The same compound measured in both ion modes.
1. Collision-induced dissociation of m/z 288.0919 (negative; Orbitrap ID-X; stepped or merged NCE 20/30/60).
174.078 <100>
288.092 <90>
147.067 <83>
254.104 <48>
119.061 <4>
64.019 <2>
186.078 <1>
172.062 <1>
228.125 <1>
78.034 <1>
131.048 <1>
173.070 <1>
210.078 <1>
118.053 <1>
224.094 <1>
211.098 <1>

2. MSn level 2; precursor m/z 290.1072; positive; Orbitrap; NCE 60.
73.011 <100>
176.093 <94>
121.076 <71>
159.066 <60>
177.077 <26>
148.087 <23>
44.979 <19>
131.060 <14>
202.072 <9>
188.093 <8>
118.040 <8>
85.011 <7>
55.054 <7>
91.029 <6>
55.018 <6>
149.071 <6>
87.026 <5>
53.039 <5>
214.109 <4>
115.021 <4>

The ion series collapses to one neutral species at 289.0992 from 288.0919 as [M-H]-; 289.0999 from 290.1072 as [M+H]+.
FORMULA	C13H15N5OS
FRAGMENTS	from the [M-H]- precursor, 254.104 C13H12N5O-; 174.078 C8H8N5-; 147.067 C7H7N4-; 119.061 C7H7N2-
SMILES	Cc1nc(-c2ccnc(NC(=O)CC3CSC3)c2)n[nH]1
